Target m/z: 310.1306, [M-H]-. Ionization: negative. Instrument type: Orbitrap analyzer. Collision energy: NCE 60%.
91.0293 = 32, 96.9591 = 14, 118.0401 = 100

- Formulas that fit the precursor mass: C8H18F5N5O2 (-0.6 ppm), C13H21ClF3N3 (+0.9 ppm), C16H17N5O2 (-1.1 ppm), C13H23F2NO3S (+3.9 ppm); 14 CHNOPSFCl formulas within 5 ppm
- Which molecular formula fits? C16H17N5O2
- Best-matching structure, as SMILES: COc1ccc(CNC(=O)NCc2nnc3ccccn23)cc1
